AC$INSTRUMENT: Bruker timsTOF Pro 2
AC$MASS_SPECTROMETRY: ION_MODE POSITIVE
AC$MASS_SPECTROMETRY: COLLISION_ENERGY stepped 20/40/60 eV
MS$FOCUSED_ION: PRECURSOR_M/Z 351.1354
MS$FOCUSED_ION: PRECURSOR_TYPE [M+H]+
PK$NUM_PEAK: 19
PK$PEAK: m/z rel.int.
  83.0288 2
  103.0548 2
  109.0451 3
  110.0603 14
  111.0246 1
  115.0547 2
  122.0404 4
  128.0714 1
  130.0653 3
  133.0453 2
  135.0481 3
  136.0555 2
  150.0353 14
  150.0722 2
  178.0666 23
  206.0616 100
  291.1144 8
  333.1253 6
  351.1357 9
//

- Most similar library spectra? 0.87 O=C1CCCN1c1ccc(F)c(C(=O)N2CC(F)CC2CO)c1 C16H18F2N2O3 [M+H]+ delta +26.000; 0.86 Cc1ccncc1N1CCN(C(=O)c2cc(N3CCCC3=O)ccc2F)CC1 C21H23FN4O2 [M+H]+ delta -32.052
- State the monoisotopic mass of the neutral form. 350.1278
- Anyone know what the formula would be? C17H19FN2O5
- Indicative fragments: 109.0451 = fluorobenzyl
- Substructures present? carboxylic acid, amide, lactam, benzene ring, morpholine, aryl fluoride
- Suggested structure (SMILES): O=C(O)CC1CN(C(=O)c2cc(N3CCCC3=O)ccc2F)CCO1
- Which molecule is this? 2-{4-[2-fluoro-5-(2-oxopyrrolidin-1-yl)benzoyl]morpholin-2-yl}acetic acid
